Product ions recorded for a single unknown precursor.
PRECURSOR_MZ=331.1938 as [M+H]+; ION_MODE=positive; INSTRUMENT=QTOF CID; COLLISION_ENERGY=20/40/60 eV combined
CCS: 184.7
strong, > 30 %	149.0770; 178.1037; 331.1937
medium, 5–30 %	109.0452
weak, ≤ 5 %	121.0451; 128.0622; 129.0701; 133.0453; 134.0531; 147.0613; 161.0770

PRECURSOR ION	C18H24FN4O+
FRAGMENTS	178.1037 C11H13FN+, 149.0770 C10H10F+, 134.0531 C9H7F+, 129.0701 C10H9+, 109.0452 C7H6F+
FORMULA	C18H23FN4O
GROUPS	amide; tertiary amine; benzene ring; pyrrolidine; pyrazole; aryl fluoride
SMILES	Cc1nn(C)c(C)c1NC(=O)CN1CCC(c2cccc(F)c2)C1
